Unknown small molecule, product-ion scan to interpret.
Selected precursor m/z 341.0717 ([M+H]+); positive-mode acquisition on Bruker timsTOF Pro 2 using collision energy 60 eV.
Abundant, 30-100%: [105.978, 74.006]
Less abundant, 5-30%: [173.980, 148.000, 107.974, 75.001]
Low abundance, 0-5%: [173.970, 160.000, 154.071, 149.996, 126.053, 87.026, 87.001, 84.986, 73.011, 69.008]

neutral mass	340.0639
fragments	148.000 C3H6N3S2+, 126.053 C4H7F3N+, 84.986 C2HN2S+
formula	C11H15F3N4OS2
groups	urea, thioether, trifluoromethyl
smiles	CSc1nsc(NC(=O)N(CCC(F)(F)F)C2CCC2)n1
name	3-cyclobutyl-1-[3-(methylsulfanyl)-1,2,4-thiadiazol-5-yl]-3-(3,3,3-trifluoropropyl)urea
